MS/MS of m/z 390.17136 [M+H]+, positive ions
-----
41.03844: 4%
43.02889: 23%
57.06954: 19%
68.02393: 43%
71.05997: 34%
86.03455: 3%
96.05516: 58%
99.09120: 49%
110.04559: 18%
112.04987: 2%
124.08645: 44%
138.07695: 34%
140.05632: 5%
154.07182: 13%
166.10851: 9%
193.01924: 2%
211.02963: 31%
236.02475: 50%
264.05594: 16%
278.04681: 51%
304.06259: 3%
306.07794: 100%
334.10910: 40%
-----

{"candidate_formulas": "C12H26F2N5O5P (+0.3 ppm), C14H21F6N5O (-2.4 ppm), C24H24ClN3 (-4.6 ppm); 44 CHNOPSFCl formulas within 5 ppm", "formula": "C14H21F6N5O", "precursor_ion": "C14H22F6N5O+", "fragments": "306.07794 C8H10F6N5O+; 304.06259 C8H8F6N5O+; 166.10851 C7H12N5+; 57.06954 C4H9+; 41.03844 C3H5+", "diagnostic_ions": "57.06954 = butyl cation", "groups": "trifluoromethyl", "smiles": "CCC(C)Nc1nc(OC(C(F)(F)F)C(F)(F)F)nc(N(CC)CC)n1", "instrument": "Orbitrap ID-X", "collision_energy": "NCE 60%"}
